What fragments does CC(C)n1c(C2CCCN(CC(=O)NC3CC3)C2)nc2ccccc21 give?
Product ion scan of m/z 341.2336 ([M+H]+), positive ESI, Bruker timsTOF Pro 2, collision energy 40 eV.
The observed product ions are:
m/z;norm. int.;label
341.2331;22;C20H29N4O+
256.1811;90;C16H22N3+
214.1343;100;C13H16N3+
213.1358;60;
187.1234;91;C12H15N2+
171.0921;46;C11H11N2+
145.0764;82;C9H9N2+
Collision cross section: 185.1
